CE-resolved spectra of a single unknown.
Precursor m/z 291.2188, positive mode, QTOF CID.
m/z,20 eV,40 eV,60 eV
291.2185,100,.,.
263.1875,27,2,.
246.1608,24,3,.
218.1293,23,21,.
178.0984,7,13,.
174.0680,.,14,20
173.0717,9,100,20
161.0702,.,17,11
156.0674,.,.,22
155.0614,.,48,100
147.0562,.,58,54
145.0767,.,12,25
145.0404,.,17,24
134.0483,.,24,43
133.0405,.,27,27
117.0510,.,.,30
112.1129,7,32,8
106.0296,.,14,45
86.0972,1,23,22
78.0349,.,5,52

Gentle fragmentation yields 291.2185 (C16H27N4O+) as the main ion, while stronger fragmentation makes 155.0614 (C10H7N2+) the main ion.
- So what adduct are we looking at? [M+H]+
- Exercise: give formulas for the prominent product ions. 263.1875 C14H23N4O+; 246.1608 C14H20N3O+; 218.1293 C12H16N3O+; 178.0984 C9H12N3O+; 174.0680 C9H8N3O+; 173.0717 C10H9N2O+; 161.0702 C9H9N2O+; 155.0614 C10H7N2+
- Determine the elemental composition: C16H26N4O
- Structure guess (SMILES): CCN(CC)C1CCN(c2ncccc2C(=O)N(C)C)C1
